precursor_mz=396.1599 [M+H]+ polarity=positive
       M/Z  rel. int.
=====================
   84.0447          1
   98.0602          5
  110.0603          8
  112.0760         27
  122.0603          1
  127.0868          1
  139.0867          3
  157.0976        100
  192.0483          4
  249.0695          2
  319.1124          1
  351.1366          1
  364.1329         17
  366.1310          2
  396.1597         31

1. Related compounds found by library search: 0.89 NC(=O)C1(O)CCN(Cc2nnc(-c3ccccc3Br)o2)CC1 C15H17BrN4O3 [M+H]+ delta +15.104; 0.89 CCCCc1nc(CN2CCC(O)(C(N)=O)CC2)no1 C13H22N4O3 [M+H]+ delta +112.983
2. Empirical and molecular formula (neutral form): C18H25N3O5S
3. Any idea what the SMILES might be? C1CCCc2sc(NC(=O)CN3CCC(O)(C(N)=O)CC3)c(C(=O)OC)c21
4. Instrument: Bruker timsTOF Pro 2
5. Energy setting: stepped 20/40/60 eV
6. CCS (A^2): 202.5
